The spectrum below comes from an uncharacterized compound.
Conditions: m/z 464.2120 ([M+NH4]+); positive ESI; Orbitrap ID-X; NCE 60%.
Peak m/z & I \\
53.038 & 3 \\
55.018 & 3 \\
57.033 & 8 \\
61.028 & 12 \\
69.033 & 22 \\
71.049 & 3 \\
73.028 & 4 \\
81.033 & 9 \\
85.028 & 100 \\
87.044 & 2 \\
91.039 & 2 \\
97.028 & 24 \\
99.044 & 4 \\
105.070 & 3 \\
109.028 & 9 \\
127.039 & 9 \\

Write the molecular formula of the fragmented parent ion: C20H34NO11+
Annotate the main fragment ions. 127.039 C6H7O3+; 97.028 C5H5O2+; 85.028 C4H5O2+; 69.033 C4H5O+; 61.028 C2H5O2+
Which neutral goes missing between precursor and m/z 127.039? C14H27NO8
Empirical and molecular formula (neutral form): C20H30O11
Index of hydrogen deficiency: 6
Class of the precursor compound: Organooxygen compounds / Carbohydrates and carbohydrate conjugates
Best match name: Phenethyl sophoroside
Inferred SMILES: C(O)C1OC(OC2C(OCCc3ccccc3)OC(CO)C(O)C2O)C(O)C(O)C1O
